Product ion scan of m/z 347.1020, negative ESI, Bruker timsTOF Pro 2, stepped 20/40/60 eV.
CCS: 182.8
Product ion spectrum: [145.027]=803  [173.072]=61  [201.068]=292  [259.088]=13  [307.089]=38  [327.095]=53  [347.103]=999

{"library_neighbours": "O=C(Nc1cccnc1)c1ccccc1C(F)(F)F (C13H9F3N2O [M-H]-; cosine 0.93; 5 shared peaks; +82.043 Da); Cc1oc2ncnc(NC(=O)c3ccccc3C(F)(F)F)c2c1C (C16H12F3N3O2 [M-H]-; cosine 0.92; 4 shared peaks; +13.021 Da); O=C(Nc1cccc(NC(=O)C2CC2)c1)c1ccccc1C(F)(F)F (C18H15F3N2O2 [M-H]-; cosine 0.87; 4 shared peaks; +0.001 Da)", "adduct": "[M-H]-", "candidate_formulas": "C10H18Cl2N10 (-0.1 ppm), C20H19ClF2O (+0.1 ppm), C12H21Cl2F3N4 (-0.7 ppm), C18H15F3N2O2 (+2.1 ppm), C10H25N2O7PS (-7.8 ppm); 98 CHNOPSFCl formulas within 10 ppm", "formula": "C18H15F3N2O2", "fragments": "327.095 C18H13F2N2O2-; 307.089 C18H12FN2O2-; 201.068 C11H9N2O2-; 173.072 C10H9N2O-; 145.027 C7H4F3-", "smiles": "c1(NC(=O)c2ccccc2C(F)(F)F)cccc(N2CCCC2=O)c1"}
